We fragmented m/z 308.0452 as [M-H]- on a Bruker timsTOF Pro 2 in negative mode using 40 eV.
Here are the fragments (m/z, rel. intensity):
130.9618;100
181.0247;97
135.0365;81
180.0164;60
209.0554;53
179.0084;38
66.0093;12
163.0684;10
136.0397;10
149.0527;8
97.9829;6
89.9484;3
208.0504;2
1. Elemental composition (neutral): C12H12FN5S2
2. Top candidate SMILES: CCn1c(CSc2nnc(N)s2)nc2cc(F)ccc21
